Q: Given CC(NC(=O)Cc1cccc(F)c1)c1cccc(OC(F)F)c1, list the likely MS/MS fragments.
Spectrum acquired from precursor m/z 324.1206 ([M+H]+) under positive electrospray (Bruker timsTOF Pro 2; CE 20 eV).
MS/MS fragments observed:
msms:
  - [109.0452, 11, "C7H6F+"]
  - [131.0493, 2, "C9H7O+"]
  - [148.0762, 4, "C9H10NO+"]
  - [154.0670, 91]
  - [171.0623, 100]
  - [213.1082, 15]
  - [284.1088, 2, "C17H15FNO2+"]
  - [304.1147, 4, "C17H16F2NO2+"]
  - [324.1214, 8, "C17H17F3NO2+"]
CCS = 171.8
